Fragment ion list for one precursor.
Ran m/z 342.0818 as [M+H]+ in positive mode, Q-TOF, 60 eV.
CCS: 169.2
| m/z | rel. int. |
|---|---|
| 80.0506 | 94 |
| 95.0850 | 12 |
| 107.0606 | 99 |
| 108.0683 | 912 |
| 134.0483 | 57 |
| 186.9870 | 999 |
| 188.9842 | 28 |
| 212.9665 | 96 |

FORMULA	C14H20BrN3O2
SMILES	Cc1nccc(NC(=O)NCC2(C)CCCCO2)c1Br
NAME	3-(3-bromo-2-methylpyridin-4-yl)-1-[(2-methyloxan-2-yl)methyl]urea
